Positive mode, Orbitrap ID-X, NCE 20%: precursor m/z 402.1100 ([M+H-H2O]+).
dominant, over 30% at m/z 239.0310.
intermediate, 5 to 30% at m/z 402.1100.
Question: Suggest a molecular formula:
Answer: C20H22FN3O2S2
Question: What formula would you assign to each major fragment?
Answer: 239.0310 C10H11N2OS2+
Question: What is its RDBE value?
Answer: 11
Question: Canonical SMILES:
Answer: CCN(CC)c1nc2sc(C(=O)N3CCC(O)(c4ccc(F)cc4)C3)cc2s1
